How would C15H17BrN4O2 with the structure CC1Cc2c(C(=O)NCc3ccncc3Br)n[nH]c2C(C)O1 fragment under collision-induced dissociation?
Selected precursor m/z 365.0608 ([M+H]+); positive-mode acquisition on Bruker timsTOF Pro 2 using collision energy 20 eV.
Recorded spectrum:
{"mzs": [365.0611,347.0509,286.1419,285.1352,267.1243,179.0824,108.0448,107.0607],
 "intensities": [59.4,3.0,57.0,100.0,2.8,4.5,6.8,2.9],
 "ion": ["C15H18BrN4O2+","C15H16BrN4O+","C15H18N4O2+","C15H17N4O2+","C15H15N4O+","C9H11N2O2+","C6H6NO+","C6H7N2+"]}
CCS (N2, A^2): 185.4
